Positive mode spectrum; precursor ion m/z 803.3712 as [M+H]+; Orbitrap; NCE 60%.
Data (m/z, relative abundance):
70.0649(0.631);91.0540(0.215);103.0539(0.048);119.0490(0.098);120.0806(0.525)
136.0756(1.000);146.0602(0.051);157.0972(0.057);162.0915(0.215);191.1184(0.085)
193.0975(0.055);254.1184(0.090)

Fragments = 191.1184 C11H15N2O+; 162.0915 C10H12NO+; 157.0972 C7H13N2O2+; 136.0756 C8H10NO+; 120.0806 C8H10N+; 119.0490 C8H7O+; 91.0540 C7H7+; 70.0649 C4H8N+
Formula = C40H50N8O10
Rdbe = 20
Groups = amide; phenol; alcohol; primary amine; benzene ring; pyrrolidine
Smiles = CC(NC(=O)C(N)Cc1ccc(O)cc1)C(=O)NC(Cc1ccccc1)C(=O)NCC(=O)NC(Cc1ccc(O)cc1)C(=O)N1CCCC1C(=O)NC(CO)C(N)=O
Name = Dermorphin
Reported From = Agalychnis callidryas
